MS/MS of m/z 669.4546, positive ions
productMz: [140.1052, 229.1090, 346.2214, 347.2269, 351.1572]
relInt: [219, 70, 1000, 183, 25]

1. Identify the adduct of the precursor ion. [2M+Na]+
2. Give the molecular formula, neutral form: C16H29N5O2
3. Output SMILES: CCN(CC(C)(C)O)C(=O)NC1CCCN(c2cnn(C)c2)C1
4. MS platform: Bruker timsTOF Pro 2
5. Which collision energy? stepped 20/40/60 eV
6. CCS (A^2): 247.7
